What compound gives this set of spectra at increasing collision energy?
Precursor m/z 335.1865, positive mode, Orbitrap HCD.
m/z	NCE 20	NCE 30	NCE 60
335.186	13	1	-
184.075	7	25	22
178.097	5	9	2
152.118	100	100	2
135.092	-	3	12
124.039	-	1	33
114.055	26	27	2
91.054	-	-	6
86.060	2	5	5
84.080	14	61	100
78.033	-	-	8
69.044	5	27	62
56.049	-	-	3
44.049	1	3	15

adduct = [M+H]+
fragments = 184.075 C12H10NO+; 152.118 C8H14N3+; 44.049 C2H6N+
formula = C20H22N4O
smiles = O=C(c1ccc(Cc2ccccc2)[nH]1)N1CCCCC1c1ncc[nH]1
